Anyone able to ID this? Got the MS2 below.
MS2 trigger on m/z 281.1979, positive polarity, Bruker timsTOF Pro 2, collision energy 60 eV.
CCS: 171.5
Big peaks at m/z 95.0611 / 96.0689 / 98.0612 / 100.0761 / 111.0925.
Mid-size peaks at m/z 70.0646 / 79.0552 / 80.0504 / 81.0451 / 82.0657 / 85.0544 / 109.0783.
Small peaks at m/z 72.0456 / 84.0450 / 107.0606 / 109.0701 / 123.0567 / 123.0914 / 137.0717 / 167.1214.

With [M+H]+ as the ion type, we get M = 281.1979 - 1.0073 = 280.1906.
Got 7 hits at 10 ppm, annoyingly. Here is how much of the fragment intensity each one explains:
C11H25FN4O3 -1.6 ppm, 16%
C14H24N4O2 +2.5 ppm, 95%
C12H29N2O3P -3.4 ppm, 16%
C9H25ClN8 +5.5 ppm, 14%
C11H28N4O2S -9.5 ppm, 15%
The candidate C14H24N4O2 wins on explained fragment intensity; error +2.5 ppm, RDBE 5.
Can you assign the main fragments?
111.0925 C6H11N2+, loss of C8H14N2O2
100.0761 C5H10NO+, loss of C9H15N3O
98.0612 C5H8NO+, loss of C9H17N3O
96.0689 C5H8N2+, loss of C9H17N2O2
95.0611 C5H7N2+, loss of C9H18N2O2
Bond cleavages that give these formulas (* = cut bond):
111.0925 *n1ccnc1C(C)C
100.0761 *CC1CNCCO1
98.0612 *CC1CNCCO1
Correct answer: CC(C)c1nccn1CCC(=O)NCC1CNCCO1 with formula C14H24N4O2
